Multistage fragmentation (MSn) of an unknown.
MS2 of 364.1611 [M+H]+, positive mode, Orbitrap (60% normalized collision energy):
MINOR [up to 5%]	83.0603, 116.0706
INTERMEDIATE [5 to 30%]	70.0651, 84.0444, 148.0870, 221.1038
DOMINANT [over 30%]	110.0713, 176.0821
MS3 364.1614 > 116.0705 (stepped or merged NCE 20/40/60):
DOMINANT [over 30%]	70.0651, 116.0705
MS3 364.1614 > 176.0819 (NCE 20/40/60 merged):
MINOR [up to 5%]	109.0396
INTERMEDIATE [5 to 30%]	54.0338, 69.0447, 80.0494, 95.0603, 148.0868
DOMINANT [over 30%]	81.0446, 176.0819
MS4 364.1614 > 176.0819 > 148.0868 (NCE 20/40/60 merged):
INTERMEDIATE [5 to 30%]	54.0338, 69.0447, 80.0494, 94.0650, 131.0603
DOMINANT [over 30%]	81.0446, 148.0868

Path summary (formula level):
C16H22N5O5+ -(C11H12N4O3)-> C5H10NO2+
C16H22N5O5+ -(C7H12N2O4)-> C9H10N3O+ -(CO)-> C8H10N3+
1. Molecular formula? C16H21N5O5
2. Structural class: Polypeptides
3. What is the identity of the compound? Pglu-his-pro
4. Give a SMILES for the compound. O=C1CCC(C(=O)NC(Cc2cnc[nH]2)C(=O)N2CCCC2C(=O)O)N1
